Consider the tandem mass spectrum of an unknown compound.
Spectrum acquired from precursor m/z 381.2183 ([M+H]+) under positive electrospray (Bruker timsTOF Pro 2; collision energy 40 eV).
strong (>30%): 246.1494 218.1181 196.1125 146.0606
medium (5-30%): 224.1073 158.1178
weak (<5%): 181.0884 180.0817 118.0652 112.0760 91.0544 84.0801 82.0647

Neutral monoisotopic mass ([M+H]+): 381.2183 - 1.0073 = 380.2110 Da
My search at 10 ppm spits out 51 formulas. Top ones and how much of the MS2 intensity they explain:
C16H28N8OS +0.9 ppm, 93%
C23H28N2O3 +2.7 ppm, 98%
C17H29N6O2P +5.4 ppm, 96%
C16H25FN8O2 +6.8 ppm, 97%
Assigned: C23H28N2O3; ppm error +2.7; rings + double bonds 11.
Assigned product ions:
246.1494 C15H20NO2+, loss of C8H9NO
224.1073 C15H14NO+, loss of C8H15NO2
218.1181 C13H16NO2+, loss of C10H13NO
196.1125 C14H14N+, loss of C9H15NO3
158.1178 C8H16NO2+, loss of C15H13NO
146.0606 C9H8NO+, loss of C14H21NO2
112.0760 C6H10NO+, loss of C17H19NO2
The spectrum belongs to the C23H28N2O3 compound CCOC(=O)C1CCN(C(C(=O)Nc2ccc(C)cc2)c2ccccc2)CC1.
